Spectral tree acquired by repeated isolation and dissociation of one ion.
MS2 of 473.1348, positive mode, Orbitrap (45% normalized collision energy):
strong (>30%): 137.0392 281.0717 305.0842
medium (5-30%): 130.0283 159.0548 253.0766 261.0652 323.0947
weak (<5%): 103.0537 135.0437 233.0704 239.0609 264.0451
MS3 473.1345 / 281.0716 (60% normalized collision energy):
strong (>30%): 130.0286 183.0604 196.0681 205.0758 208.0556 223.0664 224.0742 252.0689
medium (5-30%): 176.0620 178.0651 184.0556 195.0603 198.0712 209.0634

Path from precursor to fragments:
C22H17F4N6O2+, minus C6H7F3N4 gives C16H10FN2O2+
adduct: [M+H]+
formula: C22H16F4N6O2
smiles: O=C(c1cc(Cc2n[nH]c(=O)c3ccccc23)ccc1F)N1CCn2nc(C(F)(F)F)nc2C1
name: Fluzoparib
